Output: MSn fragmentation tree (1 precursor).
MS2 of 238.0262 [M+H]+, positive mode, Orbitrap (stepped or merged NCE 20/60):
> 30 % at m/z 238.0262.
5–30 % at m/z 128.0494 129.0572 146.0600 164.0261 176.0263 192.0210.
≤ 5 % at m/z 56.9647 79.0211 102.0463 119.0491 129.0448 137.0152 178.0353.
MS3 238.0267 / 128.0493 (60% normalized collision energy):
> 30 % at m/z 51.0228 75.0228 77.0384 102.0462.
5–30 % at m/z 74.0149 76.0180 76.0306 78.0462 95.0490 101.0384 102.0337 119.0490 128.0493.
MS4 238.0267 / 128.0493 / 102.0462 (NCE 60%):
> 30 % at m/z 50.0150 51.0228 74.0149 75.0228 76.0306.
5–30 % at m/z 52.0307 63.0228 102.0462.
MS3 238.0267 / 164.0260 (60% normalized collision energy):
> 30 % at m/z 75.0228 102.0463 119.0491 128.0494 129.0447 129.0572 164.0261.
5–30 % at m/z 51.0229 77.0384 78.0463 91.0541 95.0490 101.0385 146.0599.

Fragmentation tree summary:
C11H9ClNO3+, minus C2H3ClO3 gives C9H6N+, minus CN gives C8H6+
C11H9ClNO3+, minus C2H2O3 gives C9H7ClN+
{"formula": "C11H8ClNO3", "smiles": "c1(C(=O)O)cn(C)c2ccc(Cl)cc2c1=O"}
